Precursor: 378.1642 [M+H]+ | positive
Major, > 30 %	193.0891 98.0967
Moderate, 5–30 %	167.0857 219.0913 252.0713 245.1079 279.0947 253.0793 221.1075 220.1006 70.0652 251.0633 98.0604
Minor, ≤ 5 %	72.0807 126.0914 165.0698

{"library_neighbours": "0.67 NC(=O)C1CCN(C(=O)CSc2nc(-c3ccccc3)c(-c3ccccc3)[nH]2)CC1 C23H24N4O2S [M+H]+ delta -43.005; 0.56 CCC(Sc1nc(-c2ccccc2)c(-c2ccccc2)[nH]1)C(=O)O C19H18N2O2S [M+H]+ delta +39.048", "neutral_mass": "377.1562", "candidate_formulas": "C22H23N3OS (+2.0 ppm), C17H29FNO3PS (-5.5 ppm), C9H19F4N9O3 (+5.9 ppm); 91 CHNOPSFCl formulas within 10 ppm", "formula": "C22H23N3OS", "precursor_ion": "C22H24N3OS+", "fragments": "279.0947 C17H15N2S+; 253.0793 C15H13N2S+; 252.0713 C15H12N2S+; 219.0913 C15H11N2+; 98.0967 C6H12N+", "smiles": "N1(C(=O)C(C)Sc2nc(-c3ccccc3)c(-c3ccccc3)[nH]2)CCCC1", "instrument": "Bruker timsTOF Pro 2", "collision_energy": "60 eV", "ccs": "197.2"}
